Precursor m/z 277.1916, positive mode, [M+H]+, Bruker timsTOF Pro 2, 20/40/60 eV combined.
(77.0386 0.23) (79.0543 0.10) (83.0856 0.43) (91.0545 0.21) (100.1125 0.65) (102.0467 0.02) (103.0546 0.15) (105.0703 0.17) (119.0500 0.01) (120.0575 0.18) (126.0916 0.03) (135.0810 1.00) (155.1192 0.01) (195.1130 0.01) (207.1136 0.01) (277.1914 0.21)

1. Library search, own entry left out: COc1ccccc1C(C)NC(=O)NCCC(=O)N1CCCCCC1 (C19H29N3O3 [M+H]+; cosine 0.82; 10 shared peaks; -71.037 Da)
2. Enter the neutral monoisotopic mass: 276.1838
3. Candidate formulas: C16H24N2O2 (+2.0 ppm), C15H29ClO2 (-4.7 ppm), C11H25ClN6 (+5.1 ppm), C9H21FN8O (+7.6 ppm); 7 CHNOPSFCl formulas within 10 ppm
4. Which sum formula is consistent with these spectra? C16H24N2O2
5. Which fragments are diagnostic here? 91.0545 = benzyl/tropylium, 77.0386 = phenyl
6. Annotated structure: c1c(CNC(=O)NCC2CC2(C)C)ccc(C)c1OC
